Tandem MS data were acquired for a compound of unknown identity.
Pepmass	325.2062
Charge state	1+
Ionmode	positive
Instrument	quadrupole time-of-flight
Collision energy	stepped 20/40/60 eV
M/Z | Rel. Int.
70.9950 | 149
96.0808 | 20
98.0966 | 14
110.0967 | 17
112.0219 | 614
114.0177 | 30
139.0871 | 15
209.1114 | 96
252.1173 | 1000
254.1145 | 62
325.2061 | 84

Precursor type [M+H]+; M(neutral) = 325.2062 - 1.0073 = 324.1989 Da.
Accurate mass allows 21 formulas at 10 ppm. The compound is C16H28N4OS (+1.7 ppm, 5 rings plus double bonds).
Major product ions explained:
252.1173 C12H18N3OS+, loss of C4H11N
209.1114 C11H17N2S+, loss of C5H12N2O
112.0219 C5H6NS+, loss of C11H23N3O
Putative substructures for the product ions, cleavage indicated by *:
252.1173 *C(=O)NCC1CCN(Cc2csc(C)n2)CC1
209.1114 *CC1CCN(Cc2csc(C)n2)CC1
112.0219 *Cc1csc(C)n1
The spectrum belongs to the C16H28N4OS compound Cc1nc(CN2CCC(CNC(=O)NC(C)(C)C)CC2)cs1.
